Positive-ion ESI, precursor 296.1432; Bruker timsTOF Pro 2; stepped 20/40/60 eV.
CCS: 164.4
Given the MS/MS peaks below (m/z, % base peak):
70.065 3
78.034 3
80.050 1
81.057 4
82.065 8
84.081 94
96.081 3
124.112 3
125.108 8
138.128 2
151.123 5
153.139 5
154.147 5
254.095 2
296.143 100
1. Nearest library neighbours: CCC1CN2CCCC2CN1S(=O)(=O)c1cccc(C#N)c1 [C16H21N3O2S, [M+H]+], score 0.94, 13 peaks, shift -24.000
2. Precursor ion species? [M+H]+
3. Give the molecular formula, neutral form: C14H21N3O2S
4. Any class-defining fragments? 70.065 = pyrrolinium (proline/pyrrolidine immonium)
5. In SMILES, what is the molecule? CCC1CN2CCCC2CN1S(=O)(=O)c1cccnc1
